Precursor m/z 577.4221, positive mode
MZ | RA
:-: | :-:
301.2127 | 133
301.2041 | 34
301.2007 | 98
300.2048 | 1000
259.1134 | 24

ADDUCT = [2M+Na]+
FORMULA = C16H27N3O
PRECURSOR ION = C32H54N6NaO2+
FRAGMENTS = 300.2048 C16H27N3NaO+
RDBE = 5
INSTRUMENT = Bruker timsTOF Pro 2
COLLISION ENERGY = 40 eV
CCS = 240.9
